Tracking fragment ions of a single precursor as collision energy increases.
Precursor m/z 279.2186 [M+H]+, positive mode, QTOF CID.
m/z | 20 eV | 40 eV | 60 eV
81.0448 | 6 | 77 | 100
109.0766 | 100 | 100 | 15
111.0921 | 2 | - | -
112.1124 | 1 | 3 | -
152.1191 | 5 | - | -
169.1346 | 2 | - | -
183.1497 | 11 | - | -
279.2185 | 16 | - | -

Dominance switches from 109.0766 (C6H9N2+) to 81.0448 (C4H5N2+) across the collision energy range.
Q: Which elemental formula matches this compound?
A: C15H26N4O
Q: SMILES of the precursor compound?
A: CCn1nccc1CN(C)CC(=O)NC1CCCCC1
